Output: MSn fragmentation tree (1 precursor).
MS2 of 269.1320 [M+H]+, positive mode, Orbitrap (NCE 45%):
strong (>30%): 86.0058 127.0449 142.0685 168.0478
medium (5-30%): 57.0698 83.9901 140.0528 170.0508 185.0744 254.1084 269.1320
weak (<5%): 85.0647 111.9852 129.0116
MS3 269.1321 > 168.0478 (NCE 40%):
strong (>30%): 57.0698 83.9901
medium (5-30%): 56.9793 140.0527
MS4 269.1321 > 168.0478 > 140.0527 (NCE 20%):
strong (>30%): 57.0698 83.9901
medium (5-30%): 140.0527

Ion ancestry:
C13H21N2O2S+ -(C5H11NO)-> C8H10NOS+ -(CO)-> C7H10NS+
1. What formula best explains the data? C13H20N2O2S
2. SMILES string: CC(C)(C)c1ncc(C(=O)NCC2CCCO2)s1
